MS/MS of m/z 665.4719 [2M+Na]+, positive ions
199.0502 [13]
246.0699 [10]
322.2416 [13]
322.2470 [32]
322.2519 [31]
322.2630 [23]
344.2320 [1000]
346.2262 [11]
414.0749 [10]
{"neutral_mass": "321.2416", "formula": "C18H31N3O2", "rdbe": "5", "smiles": "COCC1(CNC(=O)C(C)c2c(C)nn(C)c2C)CCCCC1", "instrument": "Bruker timsTOF Pro 2", "collision_energy": "40 eV", "ccs": "264.1"}
